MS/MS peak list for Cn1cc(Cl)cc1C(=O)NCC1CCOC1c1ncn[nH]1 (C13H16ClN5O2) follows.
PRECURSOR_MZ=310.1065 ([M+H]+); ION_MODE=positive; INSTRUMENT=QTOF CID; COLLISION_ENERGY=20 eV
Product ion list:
195.0879:100[C8H11N4O2+] 142.0057:18[C6H5ClNO+] 310.1066:15[C13H17ClN5O2+] 140.0819:13[C6H10N3O+] 152.0819:10[C7H10N3O+] 122.0718:4[C6H8N3+]
CCS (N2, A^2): 171.8
